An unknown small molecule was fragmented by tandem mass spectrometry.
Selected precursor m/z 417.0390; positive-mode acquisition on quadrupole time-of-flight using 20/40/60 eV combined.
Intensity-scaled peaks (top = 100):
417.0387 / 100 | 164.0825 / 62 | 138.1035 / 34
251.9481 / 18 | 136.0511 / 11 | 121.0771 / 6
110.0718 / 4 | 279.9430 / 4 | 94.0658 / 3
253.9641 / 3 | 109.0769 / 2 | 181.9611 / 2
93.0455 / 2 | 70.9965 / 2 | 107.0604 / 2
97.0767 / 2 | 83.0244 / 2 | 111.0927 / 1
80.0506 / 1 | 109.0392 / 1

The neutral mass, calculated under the [M+H]+ assumption, is 417.0390 - 1.0073 = 416.0317 Da.
Elemental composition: C18H17BrN4OS, +2.6 ppm, RDBE 12.
Main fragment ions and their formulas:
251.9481 C10H7BrNS+, loss of C8H11N3O
164.0825 C8H10N3O+, loss of C10H8BrNS
138.1035 C7H12N3+, loss of C11H6BrNOS
136.0511 C6H6N3O+, loss of C12H12BrNS
121.0771 C7H9N2+, loss of C11H9BrN2OS
Fragment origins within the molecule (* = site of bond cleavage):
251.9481 *Cc1csc(-c2cccc(Br)c2)n1
164.0825 *C(=O)Nc1c2c(nn1C)CCC2
138.1035 *Nc1c2c(nn1C)CCC2
121.0771 *c1c2c(nn1C)CCC2
The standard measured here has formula C18H17BrN4OS and structure Cn1nc2c(c1NC(=O)Cc1csc(-c3cccc(Br)c3)n1)CCC2.
Isomers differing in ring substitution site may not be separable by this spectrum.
